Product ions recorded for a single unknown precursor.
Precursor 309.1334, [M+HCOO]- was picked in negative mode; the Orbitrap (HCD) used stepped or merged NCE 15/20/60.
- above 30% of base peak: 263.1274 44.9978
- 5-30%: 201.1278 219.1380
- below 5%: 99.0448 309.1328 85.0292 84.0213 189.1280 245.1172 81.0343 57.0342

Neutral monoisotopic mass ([M+HCOO]-): 309.1334 - 44.9982 = 264.1352 Da
Entry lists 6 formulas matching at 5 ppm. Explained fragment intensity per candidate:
C9H21N4O3P +0.3 ppm, 99%
C10H21ClN4O2 -0.4 ppm, 100%
C16H21FS +1.5 ppm, 50%
C13H22F2OS -2.8 ppm, 93%
C15H20O4 -3.6 ppm, 100%
Parsimony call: C15H20O4 (-3.6 ppm, RDBE 6) beats C10H21ClN4O2, which covers the fragments equally but needs more heteroatom kinds.
Consistent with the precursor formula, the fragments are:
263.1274 C15H19O4-, loss of formic acid from the adduct (CH2O2)
219.1380 C14H19O2-, loss of C2H2O4
201.1278 C14H17O-, loss of C2H4O5
44.9978 CHO2-, loss of C15H20O4
Fragment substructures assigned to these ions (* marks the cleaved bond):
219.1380 *C(=C)C1C(*)C=C(C)CCC=C(CO)CC1O
The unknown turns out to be (6Z,10E)-4-hydroxy-6-(hydroxymethyl)-10-methyl-3-methylidene-3a,4,5,8,9,11a-hexahydrocyclodeca[b]furan-2-one; its formula is C15H20O4 and its SMILES is C=C1C(=O)OC2C=C(C)CCC=C(CO)CC(O)C12.
Identify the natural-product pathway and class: Terpenoids > Sesquiterpenoids > Germacrane sesquiterpenoids
